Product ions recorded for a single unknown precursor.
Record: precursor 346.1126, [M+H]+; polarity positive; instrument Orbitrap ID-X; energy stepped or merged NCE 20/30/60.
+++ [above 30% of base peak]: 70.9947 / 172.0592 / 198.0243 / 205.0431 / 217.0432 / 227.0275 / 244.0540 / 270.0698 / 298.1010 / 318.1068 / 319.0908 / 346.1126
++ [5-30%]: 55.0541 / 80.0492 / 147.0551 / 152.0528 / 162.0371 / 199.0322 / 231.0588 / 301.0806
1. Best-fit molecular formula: C16H16FN5OS
2. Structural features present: amide, benzene ring, thiazole
3. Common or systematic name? 3-{4-[1-(4-fluorobutyl)-1H-1,2,3-triazol-4-yl]-1,3-thiazol-2-yl}benzamide
4. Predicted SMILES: NC(=O)c1cccc(-c2nc(-c3cn(CCCCF)nn3)cs2)c1
